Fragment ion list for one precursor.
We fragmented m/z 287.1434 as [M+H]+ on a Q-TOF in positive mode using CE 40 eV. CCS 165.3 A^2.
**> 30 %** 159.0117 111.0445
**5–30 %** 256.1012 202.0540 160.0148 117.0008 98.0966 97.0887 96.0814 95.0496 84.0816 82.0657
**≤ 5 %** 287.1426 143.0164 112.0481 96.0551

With [M+H]+ as the ion type, we get M = 287.1434 - 1.0073 = 286.1361.
Searched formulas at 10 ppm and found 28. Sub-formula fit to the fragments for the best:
C13H20ClFN4 +0.2 ppm, 63%
C11H16F2N6O +2.6 ppm, 69%
C13H22N2O3S +3.5 ppm, 96%
Preferred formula C13H22N2O3S -- +3.5 ppm, RDBE 4, strongest fragment support.
How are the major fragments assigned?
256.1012 C12H18NO3S+, loss of methylamine (CH5N)
202.0540 C8H12NO3S+, loss of C5H11N
159.0117 C6H7O3S+, loss of C7H16N2
98.0966 C6H12N+, loss of C7H11NO3S
96.0814 C6H10N+, loss of C7H13NO3S
95.0496 C6H7O+, loss of C7H16N2O2S
82.0657 C5H8N+, loss of C8H15NO3S
For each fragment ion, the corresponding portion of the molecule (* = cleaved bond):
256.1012 *CC1CCCN(S(=O)(=O)c2cc(C)oc2C)C1
159.0117 *S(=O)(=O)c1cc(C)oc1C
96.0814 *CC1CCCN(*)C1
95.0496 *c1cc(C)oc1C
ID: CNCC1CCCN(S(=O)(=O)c2cc(C)oc2C)C1  FORMULA: C13H22N2O3S
